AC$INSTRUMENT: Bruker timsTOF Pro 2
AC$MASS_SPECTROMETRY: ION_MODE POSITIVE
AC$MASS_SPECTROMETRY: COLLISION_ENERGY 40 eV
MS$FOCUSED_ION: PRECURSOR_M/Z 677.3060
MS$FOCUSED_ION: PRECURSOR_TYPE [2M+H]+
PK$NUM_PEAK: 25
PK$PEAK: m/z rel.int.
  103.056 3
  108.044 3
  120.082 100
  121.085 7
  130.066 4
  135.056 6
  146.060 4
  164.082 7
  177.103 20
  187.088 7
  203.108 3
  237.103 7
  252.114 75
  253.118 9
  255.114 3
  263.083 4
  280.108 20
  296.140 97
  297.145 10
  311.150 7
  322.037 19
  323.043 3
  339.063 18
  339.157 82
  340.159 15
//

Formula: C17H18N6O2
Smiles: Cc1nnnn1C(Cc1ccccc1)C(=O)NCc1cccc(=O)[nH]1
